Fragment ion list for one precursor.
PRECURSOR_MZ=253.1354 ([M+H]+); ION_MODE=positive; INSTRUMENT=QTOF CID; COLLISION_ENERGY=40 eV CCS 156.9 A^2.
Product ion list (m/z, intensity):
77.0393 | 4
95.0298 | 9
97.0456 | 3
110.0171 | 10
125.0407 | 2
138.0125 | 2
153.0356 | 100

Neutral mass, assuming [M+H]+: 253.1354 - 1.0073 = 252.1281 Da.
Neutral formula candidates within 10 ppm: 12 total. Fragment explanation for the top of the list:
C6H17FN8S +0.1 ppm, 89%
C10H18F2N2O3 -1.7 ppm, 100%
C13H17FN2O2 +2.8 ppm, 100%
C13H20N2OS -6.0 ppm, 91%
Fragment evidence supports C13H17FN2O2 and C10H18F2N2O3 equally; accepted formula C13H17FN2O2 at +2.8 ppm with RDBE 6.
Product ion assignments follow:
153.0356 C8H6FO2+, loss of C5H12N2
110.0171 C6H3FO+, loss of C7H15N2O
95.0298 C6H4F+, loss of C7H14N2O2
Structural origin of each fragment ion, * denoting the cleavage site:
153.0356 *C(=O)c1ccc(OC)cc1F
110.0171 *Oc1ccc(*)c(F)c1
95.0298 *c1ccc(*)c(F)c1
Conclusion: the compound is COc1ccc(C(=O)N2CCNC(C)C2)c(F)c1, formula C13H17FN2O2.
